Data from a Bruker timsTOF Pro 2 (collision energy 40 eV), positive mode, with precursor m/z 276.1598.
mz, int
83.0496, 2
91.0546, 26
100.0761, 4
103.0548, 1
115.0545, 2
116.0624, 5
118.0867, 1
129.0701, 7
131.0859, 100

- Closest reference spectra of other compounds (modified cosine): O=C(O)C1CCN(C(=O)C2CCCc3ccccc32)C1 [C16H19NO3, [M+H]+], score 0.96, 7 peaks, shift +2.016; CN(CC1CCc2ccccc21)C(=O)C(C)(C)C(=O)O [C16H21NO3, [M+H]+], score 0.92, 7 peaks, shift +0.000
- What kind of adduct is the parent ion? [M+H]+
- What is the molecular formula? C16H21NO3
- Suggested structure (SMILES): CC(NC(=O)C1CCc2ccccc2C1)C(C)C(=O)O
